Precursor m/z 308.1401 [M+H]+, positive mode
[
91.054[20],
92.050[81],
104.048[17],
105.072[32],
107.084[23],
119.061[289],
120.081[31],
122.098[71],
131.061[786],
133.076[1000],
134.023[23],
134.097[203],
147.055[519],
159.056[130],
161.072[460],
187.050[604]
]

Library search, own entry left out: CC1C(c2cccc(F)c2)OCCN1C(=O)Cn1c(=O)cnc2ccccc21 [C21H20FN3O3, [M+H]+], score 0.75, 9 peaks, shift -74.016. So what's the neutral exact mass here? 307.1321. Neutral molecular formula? C18H17N3O2. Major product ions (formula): 187.050 C10H7N2O2+, 161.072 C9H9N2O+, 159.056 C9H7N2O+, 147.055 C8H7N2O+, 134.097 C9H12N+, 133.076 C8H9N2+, 131.061 C8H7N2+, 119.061 C7H7N2+. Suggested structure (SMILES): Cc1cc(C)cc(NC(=O)Cn2c(=O)cnc3ccccc32)c1. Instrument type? Bruker timsTOF Pro 2. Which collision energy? 40 eV. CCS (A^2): 180.4.
